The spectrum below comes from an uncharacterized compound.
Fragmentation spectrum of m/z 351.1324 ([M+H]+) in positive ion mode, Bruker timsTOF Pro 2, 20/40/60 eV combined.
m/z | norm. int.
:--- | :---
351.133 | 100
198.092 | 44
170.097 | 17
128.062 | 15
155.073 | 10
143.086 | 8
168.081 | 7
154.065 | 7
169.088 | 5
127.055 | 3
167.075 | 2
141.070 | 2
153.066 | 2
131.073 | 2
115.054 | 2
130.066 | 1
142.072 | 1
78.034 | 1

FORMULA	C18H17F3N2O2
NAME	1-[5-(4-methylphenyl)pyridine-3-carbonyl]-3-(trifluoromethyl)pyrrolidin-3-ol
SMILES	C1CN(C(=O)c2cncc(-c3ccc(C)cc3)c2)CC1(O)C(F)(F)F
